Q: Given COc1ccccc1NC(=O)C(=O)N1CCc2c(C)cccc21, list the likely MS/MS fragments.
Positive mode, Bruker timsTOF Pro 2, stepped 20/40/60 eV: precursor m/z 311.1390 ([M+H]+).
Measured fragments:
    Masse 94.0660 Int. 2 (C6H8N+)
    Masse 105.0705 Int. 4 (C8H9+)
    Masse 115.0551 Int. 17 (C9H7+)
    Masse 116.0519 Int. 7 (C8H6N+)
    Masse 117.0584 Int. 14 (C8H7N+)
    Masse 119.0737 Int. 3 (C8H9N+)
    Masse 122.0607 Int. 2 (C7H8NO+)
    Masse 132.0816 Int. 21 (C9H10N+)
    Masse 134.0973 Int. 12 (C9H12N+)
    Masse 135.0324 Int. 5 (C7H5NO2+)
    Masse 140.0503 Int. 5 (C10H6N+)
    Masse 142.0660 Int. 55 (C10H8N+)
    Masse 150.0558 Int. 4 (C8H8NO2+)
    Masse 160.0770 Int. 100 (C10H10NO+)
    Masse 283.1450 Int. 4 (C17H19N2O2+)
    Masse 311.1407 Int. 3 (C18H19N2O3+)
